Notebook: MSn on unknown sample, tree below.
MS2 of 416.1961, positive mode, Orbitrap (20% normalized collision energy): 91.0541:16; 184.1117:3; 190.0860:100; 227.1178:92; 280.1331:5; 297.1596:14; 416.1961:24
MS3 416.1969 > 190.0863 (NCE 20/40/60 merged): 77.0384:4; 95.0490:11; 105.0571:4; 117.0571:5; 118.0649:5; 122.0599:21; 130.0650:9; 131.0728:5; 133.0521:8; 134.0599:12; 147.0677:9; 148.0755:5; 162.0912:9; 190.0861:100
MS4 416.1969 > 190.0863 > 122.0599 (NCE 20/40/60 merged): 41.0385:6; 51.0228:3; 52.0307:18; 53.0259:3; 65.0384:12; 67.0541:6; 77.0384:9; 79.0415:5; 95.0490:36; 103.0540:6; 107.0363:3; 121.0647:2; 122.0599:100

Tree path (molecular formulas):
C25H26N3O3+ -(C14H14N2O)-> C11H12NO2+ -(C4H4O)-> C7H8NO+
adduct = [M+H]+
formula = C25H25N3O3
smiles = COc1ccc(N2CC(NC(=O)N(Cc3ccccc3)c3ccccc3)CC2=O)cc1
